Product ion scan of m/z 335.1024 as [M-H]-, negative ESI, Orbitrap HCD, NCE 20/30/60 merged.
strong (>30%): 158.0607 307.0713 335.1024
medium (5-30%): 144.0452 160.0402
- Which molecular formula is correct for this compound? C19H16N2O4
- Main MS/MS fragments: 307.0713 C17H11N2O4-; 158.0607 C10H8NO-; 144.0452 C9H6NO-
- Groups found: amide; benzene ring; pyridine
- Putative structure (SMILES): Cn1c(=O)cc(C(=O)Nc2ccc3c(c2)OCCO3)c2ccccc21
- Any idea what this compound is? CeMMEC13
